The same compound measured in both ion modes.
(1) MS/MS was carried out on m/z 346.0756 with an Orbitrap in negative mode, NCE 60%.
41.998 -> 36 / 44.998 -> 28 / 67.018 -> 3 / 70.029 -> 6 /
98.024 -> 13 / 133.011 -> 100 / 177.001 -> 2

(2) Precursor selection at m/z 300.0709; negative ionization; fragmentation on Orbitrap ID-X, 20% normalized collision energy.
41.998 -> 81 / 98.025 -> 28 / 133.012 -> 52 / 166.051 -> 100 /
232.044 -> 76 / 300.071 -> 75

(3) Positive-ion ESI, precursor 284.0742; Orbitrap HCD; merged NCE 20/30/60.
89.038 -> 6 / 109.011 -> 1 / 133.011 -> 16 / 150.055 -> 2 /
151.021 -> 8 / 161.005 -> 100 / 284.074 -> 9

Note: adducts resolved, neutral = 301.0774 from 346.0756 as [M+HCOO]-; 301.0782 from 300.0709 as [M-H]-; 301.0775 from 284.0742 as [M+H-H2O]+.
Formula: C16H15NO3S
Fragments: from the [M+H-H2O]+ precursor, 161.005 C9H5OS+, 133.011 C8H5S+, 89.038 C7H5+
Smiles: CC(O)(CNC(=O)c1cc2ccccc2s1)c1ccco1
